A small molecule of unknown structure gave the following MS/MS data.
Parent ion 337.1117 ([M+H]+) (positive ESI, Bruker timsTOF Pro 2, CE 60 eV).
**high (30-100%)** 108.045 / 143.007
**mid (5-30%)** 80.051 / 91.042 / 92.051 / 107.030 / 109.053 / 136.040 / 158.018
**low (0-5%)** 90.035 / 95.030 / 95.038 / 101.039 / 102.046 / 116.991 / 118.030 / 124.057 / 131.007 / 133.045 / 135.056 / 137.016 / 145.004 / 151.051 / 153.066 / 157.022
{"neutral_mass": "336.1041", "precursor_ion": "C17H19ClFN2O2+", "fragments": "158.018 C7H6ClFN+; 143.007 C7H5ClF+; 136.040 C7H6NO2+; 108.045 C6H6NO+; 107.030 C7H4F+", "formula": "C17H18ClFN2O2", "rdbe": "9", "groups": "amide, benzene ring, pyridine, aryl fluoride, aryl chloride", "smiles": "Cc1cc(=O)[nH]cc1C(=O)NC(c1ccc(Cl)cc1F)C(C)C"}
